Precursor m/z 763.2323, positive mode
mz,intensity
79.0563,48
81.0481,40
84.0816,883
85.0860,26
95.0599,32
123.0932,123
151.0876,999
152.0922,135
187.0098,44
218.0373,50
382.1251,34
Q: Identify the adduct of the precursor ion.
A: [2M+H]+
Q: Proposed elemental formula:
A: C17H21Cl2N5O
Q: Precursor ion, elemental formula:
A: C34H43Cl4N10O2+
Q: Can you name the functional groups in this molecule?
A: amide, secondary amine, benzene ring, pyrrolidine, aryl chloride
Q: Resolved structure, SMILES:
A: c1(CC(C)NC(=O)c2cn(CC3CCCN3)nn2)c(Cl)cccc1Cl
Q: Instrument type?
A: Bruker timsTOF Pro 2
Q: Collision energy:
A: 60 eV
Q: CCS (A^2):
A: 258.2
